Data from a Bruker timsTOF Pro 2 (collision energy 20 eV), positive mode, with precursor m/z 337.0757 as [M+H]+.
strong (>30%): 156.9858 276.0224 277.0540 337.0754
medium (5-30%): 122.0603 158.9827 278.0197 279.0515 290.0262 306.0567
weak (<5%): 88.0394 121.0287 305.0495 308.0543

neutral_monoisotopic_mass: 336.0677
Possible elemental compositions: C15H6F2N8 (+0.2 ppm), C16H14ClFN2O3 (+2.2 ppm), C10H12F3N6O2P (-8.1 ppm), C9H13FN6O5S (+9.5 ppm), C21H14ClFO (-9.8 ppm); 110 CHNOPSFCl formulas within 10 ppm
Chemical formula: C16H14ClFN2O3
Top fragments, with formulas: 306.0567 C15H12ClFN2O2+; 277.0540 C14H11ClFN2O+; 276.0224 C14H8ClFNO2+; 156.9858 C7H3ClFO+; 122.0603 C7H8NO+
Elucidated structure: CON(C)C(=O)c1ccc(NC(=O)c2cc(Cl)ccc2F)cc1
